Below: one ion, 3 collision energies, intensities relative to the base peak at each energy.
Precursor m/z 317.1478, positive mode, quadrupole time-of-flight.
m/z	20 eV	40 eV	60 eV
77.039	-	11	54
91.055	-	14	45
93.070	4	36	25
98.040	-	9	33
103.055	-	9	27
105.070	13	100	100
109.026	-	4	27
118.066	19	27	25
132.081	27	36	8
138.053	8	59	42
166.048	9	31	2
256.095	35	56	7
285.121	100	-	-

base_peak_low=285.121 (C14H16F3N2O+); base_peak_high=105.070 (C8H9+)
Fragmented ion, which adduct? [M+H]+. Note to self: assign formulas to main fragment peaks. 285.121 C14H16F3N2O+, 256.095 C13H13F3NO+, 166.048 C6H7F3NO+, 138.053 C5H7F3N+, 132.081 C9H10N+, 118.066 C8H8N+, 109.026 C4H4F3+, 105.070 C8H9+. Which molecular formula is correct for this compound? C15H19F3N2O2. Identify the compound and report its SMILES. COCc1ccccc1CNC(=O)C1CNCC1C(F)(F)F.
